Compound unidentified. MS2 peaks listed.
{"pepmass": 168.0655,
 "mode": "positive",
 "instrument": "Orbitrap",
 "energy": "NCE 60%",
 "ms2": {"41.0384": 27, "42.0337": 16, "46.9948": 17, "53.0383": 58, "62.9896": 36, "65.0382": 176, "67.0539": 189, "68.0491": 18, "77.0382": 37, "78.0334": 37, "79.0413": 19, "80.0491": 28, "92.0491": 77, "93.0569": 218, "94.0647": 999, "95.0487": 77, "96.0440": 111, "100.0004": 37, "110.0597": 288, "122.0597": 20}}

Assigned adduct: [M+H]+. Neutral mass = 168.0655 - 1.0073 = 167.0582 Da.
2 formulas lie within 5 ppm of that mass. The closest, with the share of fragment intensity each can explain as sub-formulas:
C8H9NO3 -0.1 ppm, 96%
C6H11F2NS +1.2 ppm, 13%
The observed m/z 110.0597 matches C6H8NO+, which is contained in C8H9NO3 and absent from C6H11F2NS.
C8H9NO3 accounts for the largest share of fragment intensity and is selected (-0.1 ppm, RDBE 5).
Main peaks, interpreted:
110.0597 C6H8NO+, loss of C2H2O2
96.0440 C5H6NO+, loss of C3H4O2
94.0647 C6H8N+, loss of C2H2O3
93.0569 C6H7N+, loss of C2H3O3
92.0491 C6H6N+, loss of C2H4O3
With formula C8H9NO3, the structure that explains the spectrum is Cc1ccn(CC(=O)O)c(=O)c1.
